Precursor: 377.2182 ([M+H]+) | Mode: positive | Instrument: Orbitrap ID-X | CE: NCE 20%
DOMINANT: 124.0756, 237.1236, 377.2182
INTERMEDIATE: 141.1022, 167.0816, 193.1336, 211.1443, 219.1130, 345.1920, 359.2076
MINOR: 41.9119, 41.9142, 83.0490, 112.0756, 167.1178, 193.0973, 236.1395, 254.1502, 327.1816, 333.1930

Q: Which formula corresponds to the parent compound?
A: C19H28N4O4
Q: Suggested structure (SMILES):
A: COCCn1nc2c(c1C(=O)NCCc1nc(C)oc1C)CC(C)OC2C
